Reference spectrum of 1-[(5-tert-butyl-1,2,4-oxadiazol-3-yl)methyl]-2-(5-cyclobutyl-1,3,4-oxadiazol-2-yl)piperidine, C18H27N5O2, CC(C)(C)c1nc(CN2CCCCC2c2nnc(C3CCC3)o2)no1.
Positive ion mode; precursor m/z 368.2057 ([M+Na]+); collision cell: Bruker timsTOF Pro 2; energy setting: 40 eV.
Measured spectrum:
# Mass  Rel. Int. %  annotation
139.0872  100  C7H11N2O+
222.1617  23  C12H20N3O+
220.1442  22  C12H18N3O+
96.0810  19  C6H10N+
163.0876  2  C9H11N2O+
138.1030  2  C7H12N3+
CCS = 196.6
